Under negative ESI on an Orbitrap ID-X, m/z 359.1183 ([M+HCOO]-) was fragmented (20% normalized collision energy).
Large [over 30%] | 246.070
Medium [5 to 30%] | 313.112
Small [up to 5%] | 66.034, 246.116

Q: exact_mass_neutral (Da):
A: 314.1201
Q: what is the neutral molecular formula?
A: C16H18N4OS
Q: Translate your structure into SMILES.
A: O=C(CC(c1ccsc1)n1cccc1)NCCc1cnc[nH]1
